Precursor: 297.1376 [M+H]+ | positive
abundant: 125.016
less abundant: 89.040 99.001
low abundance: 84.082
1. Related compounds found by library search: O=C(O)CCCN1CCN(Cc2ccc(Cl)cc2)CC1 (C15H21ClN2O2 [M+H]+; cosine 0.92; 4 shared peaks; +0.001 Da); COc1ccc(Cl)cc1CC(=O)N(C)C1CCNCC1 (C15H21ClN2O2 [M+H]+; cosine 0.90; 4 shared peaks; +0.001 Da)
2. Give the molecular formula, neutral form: C15H21ClN2O2
3. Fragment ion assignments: 125.016 C7H6Cl+; 89.040 C7H5+
4. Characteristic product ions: 125.016 = chlorobenzyl
5. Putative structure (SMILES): C(NC)C1CCCN1C(=O)COCc1ccccc1Cl
6. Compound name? 2-[(2-chlorophenyl)methoxy]-1-{2-[(methylamino)methyl]pyrrolidin-1-yl}ethan-1-one
7. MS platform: Bruker timsTOF Pro 2
8. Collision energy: 60 eV
